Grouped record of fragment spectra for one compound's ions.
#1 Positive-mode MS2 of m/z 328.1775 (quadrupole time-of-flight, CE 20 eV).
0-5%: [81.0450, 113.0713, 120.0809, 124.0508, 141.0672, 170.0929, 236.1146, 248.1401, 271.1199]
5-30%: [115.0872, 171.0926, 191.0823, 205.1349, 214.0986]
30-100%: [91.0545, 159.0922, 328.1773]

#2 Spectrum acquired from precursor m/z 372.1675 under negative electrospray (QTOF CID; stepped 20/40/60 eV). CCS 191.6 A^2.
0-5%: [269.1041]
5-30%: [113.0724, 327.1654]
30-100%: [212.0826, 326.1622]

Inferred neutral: 327.1702 from 328.1775 as [M+H]+, 327.1693 from 372.1675 as [M+HCOO]-
Question: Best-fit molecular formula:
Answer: C17H21N5O2
Question: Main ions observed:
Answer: from the [M+HCOO]- precursor, 326.1622 C17H20N5O2-, 212.0826 C12H10N3O-, 113.0724 C5H9N2O-
Question: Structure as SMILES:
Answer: CCN1CN(C(=O)NCc2ccc(Cn3ccnc3)cc2)CC1=O
